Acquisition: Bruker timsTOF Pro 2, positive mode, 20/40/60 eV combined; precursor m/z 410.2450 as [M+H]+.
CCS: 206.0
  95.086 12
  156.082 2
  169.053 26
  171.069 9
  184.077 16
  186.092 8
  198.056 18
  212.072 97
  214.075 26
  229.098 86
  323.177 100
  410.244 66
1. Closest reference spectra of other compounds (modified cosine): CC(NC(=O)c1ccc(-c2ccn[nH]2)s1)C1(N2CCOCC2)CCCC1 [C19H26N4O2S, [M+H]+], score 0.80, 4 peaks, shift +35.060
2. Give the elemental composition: C24H31N3O3
3. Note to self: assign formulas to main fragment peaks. 323.177 C20H23N2O2+; 229.098 C13H13N2O2+; 214.075 C12H10N2O2+; 212.072 C13H10NO2+; 169.053 C11H7NO+
4. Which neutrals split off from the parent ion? C4H9NO (morpholine) to 323.177
5. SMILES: COc1ccc(C(=O)NC(C)C2(N3CCOCC3)CCCC2)cc1-c1ccccn1
